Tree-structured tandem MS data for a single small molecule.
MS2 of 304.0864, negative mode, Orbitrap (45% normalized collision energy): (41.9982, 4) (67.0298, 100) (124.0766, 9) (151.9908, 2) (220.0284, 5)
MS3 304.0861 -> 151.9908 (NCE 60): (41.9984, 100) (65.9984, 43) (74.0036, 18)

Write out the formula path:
C15H15ClN3O2- -(C8H12N2O)-> C7H3ClNO-
1. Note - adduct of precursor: [M-H]-
2. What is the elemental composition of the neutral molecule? C15H16ClN3O2
3. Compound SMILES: c1cc(Cl)cc(NC(=O)c2ccnn2C2CCOCC2)c1
